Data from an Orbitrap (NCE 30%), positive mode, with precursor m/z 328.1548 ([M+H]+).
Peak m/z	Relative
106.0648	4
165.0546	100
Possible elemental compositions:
C12H27ClN3O3P (-1.0 ppm), C19H21NO4 (+1.4 ppm), C17H26FNS2 (-4.7 ppm); 17 CHNOPSFCl formulas within 5 ppm
Formula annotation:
C19H21NO4
Fragmentation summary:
165.0546 C9H9O3+, 106.0648 C7H8N+
Determine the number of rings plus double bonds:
10
Proposed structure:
COc1cccc(C(=O)NCC2Cc3ccccc3CO2)c1OC
Name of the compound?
N-(isochroman-3-ylmethyl)-2,3-dimethoxybenzamide
